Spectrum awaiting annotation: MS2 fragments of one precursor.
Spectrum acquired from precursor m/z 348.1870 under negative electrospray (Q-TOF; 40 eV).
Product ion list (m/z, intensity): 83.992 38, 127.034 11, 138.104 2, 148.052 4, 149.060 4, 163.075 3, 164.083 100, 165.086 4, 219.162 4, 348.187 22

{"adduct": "[M-H]-", "formula": "C17H27N5OS", "smiles": "CN(Cc1nccs1)C(=O)Nc1cc(C(C)(C)C)nn1C(C)(C)C"}
